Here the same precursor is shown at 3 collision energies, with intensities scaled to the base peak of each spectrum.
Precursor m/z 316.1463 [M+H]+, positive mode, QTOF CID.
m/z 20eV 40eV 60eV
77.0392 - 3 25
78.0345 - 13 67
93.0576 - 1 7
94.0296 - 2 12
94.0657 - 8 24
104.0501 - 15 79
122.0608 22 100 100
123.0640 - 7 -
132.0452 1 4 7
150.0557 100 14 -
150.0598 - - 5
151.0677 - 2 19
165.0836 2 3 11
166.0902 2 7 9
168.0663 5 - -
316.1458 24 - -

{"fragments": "165.0836 C9H10FN2+; 151.0677 C8H8FN2+; 150.0557 C8H8NO2+; 94.0657 C6H8N+", "formula": "C17H18FN3O2", "smiles": "CCOc1cccnc1C(=O)N1CCN(C)c2ccc(F)cc21"}
